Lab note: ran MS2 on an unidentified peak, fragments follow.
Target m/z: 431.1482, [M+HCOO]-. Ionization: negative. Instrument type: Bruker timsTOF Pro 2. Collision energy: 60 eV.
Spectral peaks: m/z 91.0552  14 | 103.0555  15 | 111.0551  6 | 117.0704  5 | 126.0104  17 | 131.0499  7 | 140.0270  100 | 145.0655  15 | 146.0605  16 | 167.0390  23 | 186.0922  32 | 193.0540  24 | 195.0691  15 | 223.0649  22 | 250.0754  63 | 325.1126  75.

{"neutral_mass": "386.1510", "precursor_ion": "C21H24ClN4O4-", "fragments": "325.1126 C19H18ClN2O-, 250.0754 C12H13ClN3O-, 223.0649 C11H12ClN2O-, 193.0540 C10H10ClN2-, 186.0922 C12H12NO-, 167.0390 C8H8ClN2-, 140.0270 C7H7ClN-, 126.0104 C6H5ClN-", "formula": "C20H23ClN4O2", "rdbe": "11", "groups": "amide; aniline nitrogen; urea; benzene ring; pyrrolidine; aryl chloride", "smiles": "NC(=O)NC(Cc1ccccc1)C(=O)NC1CCN(c2ccc(Cl)cc2)C1", "name": "2-(carbamoylamino)-N-[1-(4-chlorophenyl)pyrrolidin-3-yl]-3-phenylpropanamide"}
